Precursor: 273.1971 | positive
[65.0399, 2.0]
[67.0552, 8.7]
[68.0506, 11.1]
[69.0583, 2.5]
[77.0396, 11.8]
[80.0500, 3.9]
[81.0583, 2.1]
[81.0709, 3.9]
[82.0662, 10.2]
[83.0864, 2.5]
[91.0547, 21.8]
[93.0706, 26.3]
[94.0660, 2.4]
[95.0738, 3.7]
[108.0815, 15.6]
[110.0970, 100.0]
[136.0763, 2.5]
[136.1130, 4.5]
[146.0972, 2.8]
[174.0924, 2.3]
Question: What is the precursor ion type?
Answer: [M+H]+
Question: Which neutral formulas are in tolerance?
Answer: C15H29O2P (-2.5 ppm), C16H29ClO (-3.2 ppm), C17H24N2O (+3.5 ppm), C12H24F4N2 (+8.3 ppm), C10H21FN8 (+9.2 ppm); 8 CHNOPSFCl formulas within 10 ppm
Question: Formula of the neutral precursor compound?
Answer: C17H24N2O
Question: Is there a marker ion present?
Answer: 91.0547 = benzyl/tropylium; 77.0396 = phenyl
Question: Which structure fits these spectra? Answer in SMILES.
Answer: CCc1cc(NC(=O)C2CCC(C3CC3)N2)ccc1C
Question: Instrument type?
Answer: Bruker timsTOF Pro 2
Question: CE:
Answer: 40 eV
Question: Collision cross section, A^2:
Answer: 171.8
